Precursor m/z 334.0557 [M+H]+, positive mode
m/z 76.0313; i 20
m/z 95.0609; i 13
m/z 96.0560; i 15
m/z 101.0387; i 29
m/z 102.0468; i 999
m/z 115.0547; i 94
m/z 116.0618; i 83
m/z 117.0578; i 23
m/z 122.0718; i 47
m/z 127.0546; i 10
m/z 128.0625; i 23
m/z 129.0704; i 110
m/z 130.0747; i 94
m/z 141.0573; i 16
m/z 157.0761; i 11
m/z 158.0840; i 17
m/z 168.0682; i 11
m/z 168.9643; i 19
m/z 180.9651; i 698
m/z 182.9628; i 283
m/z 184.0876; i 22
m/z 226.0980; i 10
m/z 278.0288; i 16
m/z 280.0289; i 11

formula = C15H16BrN3O
smiles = Cn1cc(NC(=O)C2(c3ccc(Br)cc3)CCC2)cn1
instrument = Bruker timsTOF Pro 2
collision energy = 60 eV
ccs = 179.0
